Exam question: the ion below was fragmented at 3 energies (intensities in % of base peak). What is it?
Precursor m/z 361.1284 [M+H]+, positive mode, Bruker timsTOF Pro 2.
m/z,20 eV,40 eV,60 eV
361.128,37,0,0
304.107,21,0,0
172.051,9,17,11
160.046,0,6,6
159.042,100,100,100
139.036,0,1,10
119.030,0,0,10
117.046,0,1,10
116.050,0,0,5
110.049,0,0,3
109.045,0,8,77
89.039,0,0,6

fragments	172.051 C9H6N3O+, 159.042 C8H6F3+, 109.045 C7H6F+
formula	C18H15F3N4O
smiles	CN(Cc1ccc(C(F)(F)F)cc1)C(=O)c1cnn(-c2ccccc2)n1
